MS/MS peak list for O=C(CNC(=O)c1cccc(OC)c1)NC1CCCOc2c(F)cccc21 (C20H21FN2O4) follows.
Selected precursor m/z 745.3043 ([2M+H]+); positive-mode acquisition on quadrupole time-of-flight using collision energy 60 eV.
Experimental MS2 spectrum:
121.0649|2[C8H9O+] 135.0448|33 137.0756|2[C9H10F+] 145.0658|2 164.0728|11 165.0714|100[C10H10FO+] 192.0649|21[C10H10NO3+] 192.0681|7
